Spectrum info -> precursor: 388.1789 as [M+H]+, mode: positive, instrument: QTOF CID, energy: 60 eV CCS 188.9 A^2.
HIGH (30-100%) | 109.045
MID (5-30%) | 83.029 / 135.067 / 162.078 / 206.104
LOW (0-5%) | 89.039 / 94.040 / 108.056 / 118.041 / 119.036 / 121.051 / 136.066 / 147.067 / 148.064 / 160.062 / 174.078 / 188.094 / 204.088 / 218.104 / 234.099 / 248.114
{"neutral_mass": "387.1707", "precursor_ion": "C19H23FN5O3+", "fragments": "162.078 C7H8N5+; 135.067 C6H7N4+; 109.045 C7H6F+", "diagnostic_ions": "109.045 = fluorobenzyl", "formula": "C19H22FN5O3", "rdbe": "11", "groups": "alcohol, aniline nitrogen, benzene ring, morpholine, imidazole, pyrimidine, aryl fluoride", "smiles": "OC(COCc1ccccc1F)Cn1cnc2c(N3CCOCC3)ncnc21"}
